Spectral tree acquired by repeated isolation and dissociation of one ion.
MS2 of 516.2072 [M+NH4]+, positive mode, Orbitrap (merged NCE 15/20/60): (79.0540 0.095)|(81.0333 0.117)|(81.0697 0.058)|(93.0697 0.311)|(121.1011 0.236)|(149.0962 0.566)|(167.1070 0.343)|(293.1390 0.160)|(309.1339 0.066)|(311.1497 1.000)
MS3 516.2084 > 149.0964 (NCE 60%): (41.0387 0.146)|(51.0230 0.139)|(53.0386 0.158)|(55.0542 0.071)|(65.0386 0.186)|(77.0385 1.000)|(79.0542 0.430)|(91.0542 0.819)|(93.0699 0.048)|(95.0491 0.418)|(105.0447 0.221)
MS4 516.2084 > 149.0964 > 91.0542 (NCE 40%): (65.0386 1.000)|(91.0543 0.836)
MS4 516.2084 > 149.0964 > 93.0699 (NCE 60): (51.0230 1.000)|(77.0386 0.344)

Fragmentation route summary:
C23H34NO12+ -(C13H21NO11)-> C10H13O+ -(C3H6O)-> C7H7+
C23H34NO12+ -(C13H21NO11)-> C10H13O+ -(C3H4O)-> C7H9+
formula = C23H30O12
np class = Shikimates and Phenylpropanoids / Phenolic acids (C6-C1) / Gallotannins
smiles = CC(C)(O)C1CC=C(C(=O)OCC2OC(Oc3cc(C(=O)O)cc(O)c3O)C(O)C(O)C2O)CC1
name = cypellocarpin A
main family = Myrtaceae
